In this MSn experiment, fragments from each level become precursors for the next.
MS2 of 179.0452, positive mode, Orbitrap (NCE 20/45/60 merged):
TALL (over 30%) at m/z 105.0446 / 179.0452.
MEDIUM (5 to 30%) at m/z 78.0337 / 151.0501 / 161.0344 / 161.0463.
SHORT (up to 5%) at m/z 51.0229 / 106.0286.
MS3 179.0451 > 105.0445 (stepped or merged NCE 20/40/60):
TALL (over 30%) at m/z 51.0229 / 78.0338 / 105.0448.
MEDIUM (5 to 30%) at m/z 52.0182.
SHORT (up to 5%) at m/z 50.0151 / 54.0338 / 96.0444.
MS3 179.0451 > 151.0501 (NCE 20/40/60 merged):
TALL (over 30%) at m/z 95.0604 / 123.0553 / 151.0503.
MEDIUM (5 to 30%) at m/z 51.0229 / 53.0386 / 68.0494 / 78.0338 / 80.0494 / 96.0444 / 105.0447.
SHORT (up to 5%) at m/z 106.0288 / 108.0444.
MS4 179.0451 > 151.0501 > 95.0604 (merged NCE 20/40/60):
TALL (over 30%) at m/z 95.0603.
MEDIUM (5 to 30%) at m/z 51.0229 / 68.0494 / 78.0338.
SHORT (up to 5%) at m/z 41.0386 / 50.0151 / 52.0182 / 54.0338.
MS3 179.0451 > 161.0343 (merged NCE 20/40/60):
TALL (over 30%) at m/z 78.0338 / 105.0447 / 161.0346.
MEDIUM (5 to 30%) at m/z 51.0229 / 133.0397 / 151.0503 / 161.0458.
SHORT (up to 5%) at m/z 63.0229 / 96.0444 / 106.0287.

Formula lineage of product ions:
C8H7N2O3+ -(C2H2O3)-> C6H5N2+
C8H7N2O3+ -(CO)-> C7H7N2O2+ -(C2O2)-> C5H7N2+
C8H7N2O3+ -(H2O)-> C8H5N2O2+
Question: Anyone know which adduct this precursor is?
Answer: [M+H]+
Question: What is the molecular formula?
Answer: C8H6N2O3
Question: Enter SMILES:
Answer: O=C(O)c1cccc2[nH]c(=O)[nH]c12
